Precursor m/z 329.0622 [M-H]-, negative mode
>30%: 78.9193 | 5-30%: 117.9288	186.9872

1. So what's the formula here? C12H19BrN4O2
2. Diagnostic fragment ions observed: 78.9193 = bromide
3. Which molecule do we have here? 3-{[4-bromo-3-(propan-2-yl)-1H-pyrazol-5-yl]formamido}-3-methylbutanamide
4. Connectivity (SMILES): CC(C)c1n[nH]c(C(=O)NC(C)(C)CC(N)=O)c1Br
5. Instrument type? Bruker timsTOF Pro 2
6. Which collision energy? 60 eV
7. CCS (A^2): 180.4
